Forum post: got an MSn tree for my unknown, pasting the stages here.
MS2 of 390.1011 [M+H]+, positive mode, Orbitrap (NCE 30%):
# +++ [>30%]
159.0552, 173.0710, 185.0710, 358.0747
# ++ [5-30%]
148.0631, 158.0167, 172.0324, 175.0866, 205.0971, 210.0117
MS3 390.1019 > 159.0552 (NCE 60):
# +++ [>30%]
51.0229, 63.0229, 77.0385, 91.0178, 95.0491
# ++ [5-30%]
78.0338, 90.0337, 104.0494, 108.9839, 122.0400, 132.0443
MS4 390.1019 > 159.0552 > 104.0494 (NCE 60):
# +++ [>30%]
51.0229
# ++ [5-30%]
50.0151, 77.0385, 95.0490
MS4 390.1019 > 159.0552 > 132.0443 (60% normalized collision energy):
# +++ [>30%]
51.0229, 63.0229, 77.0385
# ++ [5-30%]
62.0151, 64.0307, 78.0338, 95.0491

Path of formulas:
C19H18ClFN3O3+ -(C10H11ClFNO2)-> C9H7N2O+ -(C2HNO)-> C7H6N+
C19H18ClFN3O3+ -(C10H11ClFNO2)-> C9H7N2O+ -(CHN)-> C8H6NO+
FORMULA: C19H17ClFN3O3
SMILES: c1cc(N2CCC(Nc3ccc4oc(COC)nc4c3)C2=O)cc(Cl)c1F
